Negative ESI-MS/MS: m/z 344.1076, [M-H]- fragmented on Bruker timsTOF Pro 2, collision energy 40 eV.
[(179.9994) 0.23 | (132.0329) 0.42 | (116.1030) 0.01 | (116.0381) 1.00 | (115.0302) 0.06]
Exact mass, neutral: 345.1147
Formula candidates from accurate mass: C17H19N3O3S (+0.5 ppm), C14H17F6NO2 (-4.3 ppm), C13H18F2N5O2P (-5.0 ppm), C17H22ClF2NS (+5.6 ppm), C11H17FN7O3P (+9.9 ppm); 70 CHNOPSFCl formulas within 10 ppm
What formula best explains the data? C17H19N3O3S
How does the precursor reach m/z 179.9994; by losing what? C10H14NO
SMILES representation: CC(C)CN(c1cccc(O)c1)S(=O)(=O)c1c[nH]c2ncccc12
